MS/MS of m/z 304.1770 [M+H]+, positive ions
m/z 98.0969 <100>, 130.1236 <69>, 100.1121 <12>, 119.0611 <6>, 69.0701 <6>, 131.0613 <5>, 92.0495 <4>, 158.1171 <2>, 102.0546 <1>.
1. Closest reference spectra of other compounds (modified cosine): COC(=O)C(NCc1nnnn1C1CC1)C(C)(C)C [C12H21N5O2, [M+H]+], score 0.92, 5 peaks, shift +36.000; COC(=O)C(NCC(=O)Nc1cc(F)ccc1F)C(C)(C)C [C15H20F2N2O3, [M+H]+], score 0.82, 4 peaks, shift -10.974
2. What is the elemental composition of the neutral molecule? C15H21N5O2
3. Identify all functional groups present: ester, methoxy, secondary amine, benzene ring
4. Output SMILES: COC(=O)C(NCc1nnnn1-c1ccccc1)C(C)(C)C
5. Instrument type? Bruker timsTOF Pro 2
6. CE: 40 eV
7. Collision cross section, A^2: 173.5
